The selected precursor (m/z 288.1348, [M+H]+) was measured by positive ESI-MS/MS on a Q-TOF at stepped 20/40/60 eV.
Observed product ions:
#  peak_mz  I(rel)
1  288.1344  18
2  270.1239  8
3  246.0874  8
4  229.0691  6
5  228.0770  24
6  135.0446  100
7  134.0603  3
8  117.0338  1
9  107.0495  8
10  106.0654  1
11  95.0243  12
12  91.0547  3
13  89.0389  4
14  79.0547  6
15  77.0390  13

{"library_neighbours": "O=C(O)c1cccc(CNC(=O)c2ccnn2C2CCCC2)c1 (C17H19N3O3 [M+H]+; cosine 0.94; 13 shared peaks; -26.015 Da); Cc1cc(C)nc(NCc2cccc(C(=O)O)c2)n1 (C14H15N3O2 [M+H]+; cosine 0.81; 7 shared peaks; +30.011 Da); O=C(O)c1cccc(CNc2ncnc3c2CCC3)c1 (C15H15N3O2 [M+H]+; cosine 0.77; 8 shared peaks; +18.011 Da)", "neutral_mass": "287.1270", "candidate_formulas": "C10H20F3N3OS (-1.4 ppm), C15H17N3O3 (+1.9 ppm), C10H18ClN7O (+4.8 ppm), C8H22FN5OS2 (+8.9 ppm); 28 CHNOPSFCl formulas within 10 ppm", "formula": "C15H17N3O3", "precursor_ion": "C15H18N3O3+", "fragments": "270.1239 C15H16N3O2+; 246.0874 C12H12N3O3+; 228.0770 C12H10N3O2+; 135.0446 C8H7O2+; 107.0495 C7H7O+; 95.0243 C4H3N2O+; 79.0547 C6H7+; 77.0390 C6H5+", "diagnostic_ions": "91.0547 = benzyl/tropylium; 77.0390 = phenyl", "groups": "carboxylic acid; amide; benzene ring; pyrazole", "smiles": "CCCn1nccc1C(=O)NCc1cccc(C(=O)O)c1"}
